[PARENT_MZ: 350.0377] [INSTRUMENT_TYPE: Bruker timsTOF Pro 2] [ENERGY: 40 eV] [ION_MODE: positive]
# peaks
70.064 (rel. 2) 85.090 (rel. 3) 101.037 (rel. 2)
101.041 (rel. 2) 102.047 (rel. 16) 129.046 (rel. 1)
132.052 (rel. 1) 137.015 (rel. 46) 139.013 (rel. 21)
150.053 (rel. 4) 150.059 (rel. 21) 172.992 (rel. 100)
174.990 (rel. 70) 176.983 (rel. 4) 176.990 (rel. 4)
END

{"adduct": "[M+H]+", "fragments": "137.015 C8H6Cl+", "formula": "C14H17Cl2NO3S", "rdbe": "6", "smiles": "CC(C(=O)N1CCS(=O)(=O)C(C)C1)c1ccc(Cl)c(Cl)c1"}
